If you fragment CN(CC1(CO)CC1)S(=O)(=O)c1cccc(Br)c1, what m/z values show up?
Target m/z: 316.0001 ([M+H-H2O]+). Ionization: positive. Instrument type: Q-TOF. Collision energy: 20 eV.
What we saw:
mz:218.9117 ab:100.0 = C6H4BrO2S+; mz:316.0007 ab:96.4 = C12H15BrNO2S+; mz:154.9497 ab:88.9 = C6H4Br+
mz:97.0894 ab:29.7 = C6H11N+; mz:249.9539 ab:25.7 = C7H9BrNO2S+; mz:96.0813 ab:20.3 = C6H10N+
mz:220.9285 ab:4.6 = C6H6BrO2S+; mz:112.0759 ab:3.2 = C6H10NO+; mz:68.0501 ab:2.1 = C4H6N+
